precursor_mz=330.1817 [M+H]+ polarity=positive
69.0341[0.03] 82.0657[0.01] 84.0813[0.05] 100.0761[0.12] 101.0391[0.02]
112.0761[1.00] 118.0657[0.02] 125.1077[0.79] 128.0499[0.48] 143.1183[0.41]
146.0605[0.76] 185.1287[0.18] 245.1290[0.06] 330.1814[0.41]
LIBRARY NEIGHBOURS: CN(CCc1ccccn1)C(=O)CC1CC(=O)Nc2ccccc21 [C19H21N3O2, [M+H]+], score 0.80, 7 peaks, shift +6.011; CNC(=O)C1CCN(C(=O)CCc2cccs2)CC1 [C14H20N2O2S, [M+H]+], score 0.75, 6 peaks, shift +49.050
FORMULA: C18H23N3O3
SMILES: CN(CCN1CCCC1=O)C(=O)CC1CC(=O)Nc2ccccc21
INSTRUMENT: Bruker timsTOF Pro 2
COLLISION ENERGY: 20/40/60 eV combined
CCS: 171.8
